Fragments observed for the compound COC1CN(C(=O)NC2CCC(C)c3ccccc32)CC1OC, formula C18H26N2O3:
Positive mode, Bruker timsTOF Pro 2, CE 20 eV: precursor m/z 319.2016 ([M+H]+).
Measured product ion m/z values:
| m/z | rel. int. |
|---|---|
| 100.040 | 17 |
| 100.076 | 5 |
| 126.055 | 7 |
| 132.102 | 54 |
| 145.102 | 95 |
| 158.082 | 100 |
| 175.108 | 82 |
| 319.202 | 31 |
Collision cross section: 178.1
